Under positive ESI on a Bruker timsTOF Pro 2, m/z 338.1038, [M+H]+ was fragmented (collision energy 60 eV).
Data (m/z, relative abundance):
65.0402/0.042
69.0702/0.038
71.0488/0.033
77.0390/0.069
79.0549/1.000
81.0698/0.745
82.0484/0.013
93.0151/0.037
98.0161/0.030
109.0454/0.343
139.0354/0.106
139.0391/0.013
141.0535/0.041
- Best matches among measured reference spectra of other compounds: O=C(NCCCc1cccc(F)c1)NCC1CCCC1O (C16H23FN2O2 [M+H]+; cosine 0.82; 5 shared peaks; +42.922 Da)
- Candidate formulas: C7H18F3N7OS2 (-0.3 ppm), C14H18F3NO3S (+1.7 ppm), C11H17ClF5N3O (-4.5 ppm), C14H21F2NO2S2 (-4.9 ppm); 78 CHNOPSFCl formulas within 10 ppm
- MolecularFormula: C14H18F3NO3S
- Precursor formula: C14H19F3NO3S+
- What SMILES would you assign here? O=S(=O)(NC1CCCOCC1)c1ccc(CC(F)(F)F)cc1
